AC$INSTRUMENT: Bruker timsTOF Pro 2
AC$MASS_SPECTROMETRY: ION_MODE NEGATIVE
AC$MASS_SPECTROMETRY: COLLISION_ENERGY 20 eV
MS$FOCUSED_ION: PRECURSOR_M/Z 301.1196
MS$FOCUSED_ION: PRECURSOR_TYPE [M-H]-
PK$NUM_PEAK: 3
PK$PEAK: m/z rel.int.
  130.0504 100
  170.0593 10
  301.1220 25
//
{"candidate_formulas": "C16H18N2O4 (+0.7 ppm), C19H17F3 (-4.5 ppm), C11H18F4N2O3 (+5.0 ppm), C7H17F3N8S (+6.5 ppm), C9H23FN4O2S2 (+7.4 ppm); 41 CHNOPSFCl formulas within 10 ppm", "formula": "C16H18N2O4", "smiles": "Cc1ccc2c(CC(=O)N3CCOC(C(=O)O)C3)c[nH]c2c1"}
